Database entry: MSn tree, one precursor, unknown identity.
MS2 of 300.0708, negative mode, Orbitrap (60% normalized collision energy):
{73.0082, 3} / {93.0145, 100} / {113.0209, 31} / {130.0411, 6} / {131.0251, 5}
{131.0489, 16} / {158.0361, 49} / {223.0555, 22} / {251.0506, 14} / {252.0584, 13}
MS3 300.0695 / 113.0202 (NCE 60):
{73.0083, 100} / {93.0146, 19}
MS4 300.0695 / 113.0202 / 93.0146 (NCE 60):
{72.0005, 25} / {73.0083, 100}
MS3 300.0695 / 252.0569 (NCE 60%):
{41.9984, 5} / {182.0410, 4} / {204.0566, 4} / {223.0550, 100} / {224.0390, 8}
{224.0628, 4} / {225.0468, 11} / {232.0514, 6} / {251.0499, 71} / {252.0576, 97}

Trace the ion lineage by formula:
C14H8F2N5O-, minus C8H5N5O gives C6H3F2-, minus FH gives C6H2F-
C14H8F2N5O-, minus FHN2 gives C14H7FN3O-
Adduct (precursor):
[M-H]-
Molecular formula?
C14H9F2N5O
Annotation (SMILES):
C(=O)(Nc1ccc(-n2cnnn2)cc1)c1ccc(F)cc1F
